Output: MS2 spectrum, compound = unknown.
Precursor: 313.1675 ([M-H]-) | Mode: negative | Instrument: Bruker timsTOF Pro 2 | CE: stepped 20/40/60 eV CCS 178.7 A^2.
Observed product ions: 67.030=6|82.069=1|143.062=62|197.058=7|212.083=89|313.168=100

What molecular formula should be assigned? C17H22N4O2. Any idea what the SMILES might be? C(O)C1CCCN1C(=O)NC(C)c1cccc(-n2cccn2)c1. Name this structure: (2R)-2-(hydroxymethyl)-N-{1-[3-(1H-pyrazol-1-yl)phenyl]ethyl}pyrrolidine-1-carboxamide.
